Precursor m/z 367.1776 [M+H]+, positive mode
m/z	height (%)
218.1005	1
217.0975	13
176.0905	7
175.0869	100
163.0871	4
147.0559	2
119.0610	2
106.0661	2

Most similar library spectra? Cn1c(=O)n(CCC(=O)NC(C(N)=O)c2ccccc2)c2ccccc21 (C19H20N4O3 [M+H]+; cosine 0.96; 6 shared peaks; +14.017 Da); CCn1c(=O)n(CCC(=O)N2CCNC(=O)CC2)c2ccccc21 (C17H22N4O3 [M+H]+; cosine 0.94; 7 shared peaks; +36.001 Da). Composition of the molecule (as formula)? C20H22N4O3. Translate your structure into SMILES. C(NC(=O)CCn1c(=O)n(CC)c2ccccc21)(C(N)=O)c1ccccc1. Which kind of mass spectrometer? Bruker timsTOF Pro 2. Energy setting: 40 eV. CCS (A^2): 190.0.
